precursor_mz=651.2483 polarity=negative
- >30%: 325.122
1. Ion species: [2M-H]-
2. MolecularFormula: C15H19FN2O5
3. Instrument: Bruker timsTOF Pro 2
4. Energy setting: 20 eV
5. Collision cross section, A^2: 246.9
